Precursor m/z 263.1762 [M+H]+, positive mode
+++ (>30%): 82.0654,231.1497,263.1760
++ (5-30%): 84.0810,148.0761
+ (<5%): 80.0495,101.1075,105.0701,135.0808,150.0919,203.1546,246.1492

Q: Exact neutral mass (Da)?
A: 262.1681
Q: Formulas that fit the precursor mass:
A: C15H22N2O2 (+3.0 ppm), C14H27ClO2 (-3.9 ppm), C10H23ClN6 (+6.3 ppm), C8H19FN8O (+8.9 ppm); 8 CHNOPSFCl formulas within 10 ppm
Q: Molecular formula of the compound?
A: C15H22N2O2
Q: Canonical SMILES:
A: COCc1cccc(CC(=O)NC2CCNCC2)c1
Q: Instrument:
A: Bruker timsTOF Pro 2
Q: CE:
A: 20 eV
Q: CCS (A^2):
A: 166.5
